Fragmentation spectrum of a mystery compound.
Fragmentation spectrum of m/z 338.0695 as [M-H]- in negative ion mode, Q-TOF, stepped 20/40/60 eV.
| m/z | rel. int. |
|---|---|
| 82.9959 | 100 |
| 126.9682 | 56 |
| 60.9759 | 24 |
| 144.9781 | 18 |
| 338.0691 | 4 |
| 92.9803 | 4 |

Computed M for [M-H]-: 338.0695 + 1.0073 = 339.0768
Taking C16H18FNO2S2 from the 86 candidates at 10 ppm (+1.4 ppm error, RDBE 8).
The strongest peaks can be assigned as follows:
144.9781 C5H5OS2-, loss of C11H12FNO
126.9682 C5H3S2-, loss of C11H14FNO2
82.9959 C4H3S-, loss of C12H14FNO2S
60.9759 CHOS-, loss of C15H16FNOS
Fragment-to-structure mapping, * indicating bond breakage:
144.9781 *CS(=O)c1cccs1
82.9959 *c1cccs1
Structure: CC(C)C(NC(=O)CS(=O)c1cccs1)c1ccc(F)cc1 (C16H18FNO2S2).
